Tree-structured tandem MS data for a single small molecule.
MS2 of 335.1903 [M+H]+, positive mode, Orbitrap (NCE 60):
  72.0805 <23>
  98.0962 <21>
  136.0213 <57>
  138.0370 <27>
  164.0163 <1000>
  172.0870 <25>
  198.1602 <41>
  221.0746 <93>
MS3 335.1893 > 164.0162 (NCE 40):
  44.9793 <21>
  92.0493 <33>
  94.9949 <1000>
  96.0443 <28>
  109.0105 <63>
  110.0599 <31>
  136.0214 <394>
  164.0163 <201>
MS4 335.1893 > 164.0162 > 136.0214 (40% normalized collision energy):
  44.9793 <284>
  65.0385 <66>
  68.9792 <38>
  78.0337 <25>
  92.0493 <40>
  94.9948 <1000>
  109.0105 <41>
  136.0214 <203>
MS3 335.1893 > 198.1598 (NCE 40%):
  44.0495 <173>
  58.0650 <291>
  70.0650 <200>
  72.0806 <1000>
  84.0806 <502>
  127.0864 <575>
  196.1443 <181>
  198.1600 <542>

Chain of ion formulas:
C17H27N4OS+ -(C9H21N3)-> C8H6NOS+ -(CO)-> C7H6NS+
C17H27N4OS+ -(C7H7NS)-> C10H20N3O+
formula	C17H26N4OS
smiles	CCN1CCN(CCCNC(=O)c2cc3sccc3n2C)CC1
